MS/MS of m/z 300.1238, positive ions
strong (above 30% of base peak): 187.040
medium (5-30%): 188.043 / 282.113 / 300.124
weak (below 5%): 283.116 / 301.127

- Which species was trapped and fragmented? [M+H]+
- From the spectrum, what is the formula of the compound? C17H17NO4
- Can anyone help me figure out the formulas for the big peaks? 282.113 C17H16NO3+; 187.040 C11H7O3+
- So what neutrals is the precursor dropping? H2O (water) to 282.113
- Any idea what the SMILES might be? O=C(c1ccc(Oc2ccccc2)o1)N1CC(O)C2(CC2)C1
- Instrument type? Bruker timsTOF Pro 2
- Energy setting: 20 eV
- CCS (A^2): 173.3
